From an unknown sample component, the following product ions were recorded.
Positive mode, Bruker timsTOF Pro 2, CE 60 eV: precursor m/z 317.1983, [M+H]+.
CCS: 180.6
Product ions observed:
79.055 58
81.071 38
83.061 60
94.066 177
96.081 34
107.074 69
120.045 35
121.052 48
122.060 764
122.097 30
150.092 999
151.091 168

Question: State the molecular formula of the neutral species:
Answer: C17H24N4O2
Question: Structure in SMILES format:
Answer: CCn1c(C)cc(C(=O)NC2CCOC2c2ccnn2C)c1C
